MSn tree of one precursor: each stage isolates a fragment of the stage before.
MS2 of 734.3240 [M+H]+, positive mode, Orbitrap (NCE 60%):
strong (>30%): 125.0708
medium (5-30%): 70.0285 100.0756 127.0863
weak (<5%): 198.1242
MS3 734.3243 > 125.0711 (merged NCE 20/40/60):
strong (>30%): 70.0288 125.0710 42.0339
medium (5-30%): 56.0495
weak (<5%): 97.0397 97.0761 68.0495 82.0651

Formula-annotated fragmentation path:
C40H50Cl2N5O4+ -(C34H41Cl2N3O3)-> C6H9N2O+
Q: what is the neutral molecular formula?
C40H49Cl2N5O4
Class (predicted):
Phenylpropanoids and polyketides / Stilbenes
Which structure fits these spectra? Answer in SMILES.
CCOc1cc(C(C)(C)C)ccc1C1=NC(C)(c2ccc(Cl)cc2)C(C)(c2ccc(Cl)cc2)N1C(=O)N1CCN(CC(=O)N2CCOCC2)CC1
